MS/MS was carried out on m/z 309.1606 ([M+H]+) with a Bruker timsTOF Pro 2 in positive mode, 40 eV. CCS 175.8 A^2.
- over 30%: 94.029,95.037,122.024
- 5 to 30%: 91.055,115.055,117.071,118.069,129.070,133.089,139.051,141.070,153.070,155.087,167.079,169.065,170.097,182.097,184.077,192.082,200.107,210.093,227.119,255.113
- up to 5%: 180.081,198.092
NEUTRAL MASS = 308.1525
FORMULA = C19H20N2O2
SMILES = O=C(NCC1Cc2ccccc21)c1ccnc(OC2CCC2)c1
